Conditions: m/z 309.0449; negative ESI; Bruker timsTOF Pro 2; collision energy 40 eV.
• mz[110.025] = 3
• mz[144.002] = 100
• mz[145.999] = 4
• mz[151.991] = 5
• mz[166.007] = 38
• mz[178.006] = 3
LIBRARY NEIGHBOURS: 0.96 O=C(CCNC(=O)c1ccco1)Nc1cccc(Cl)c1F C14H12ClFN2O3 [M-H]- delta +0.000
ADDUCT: [M-H]-
FORMULA: C14H12ClFN2O3
FRAGMENTS: 166.007 C8H5ClNO-, 151.991 C7H3ClNO-, 144.002 C6H4ClFN-
GROUPS: amide, benzene ring, furan, aryl fluoride, aryl chloride
SMILES: Fc1cc(Cl)ccc1NC(=O)CCNC(=O)c1ccco1
NAME: N-(4-chloro-2-fluorophenyl)-3-[(furan-2-yl)formamido]propanamide
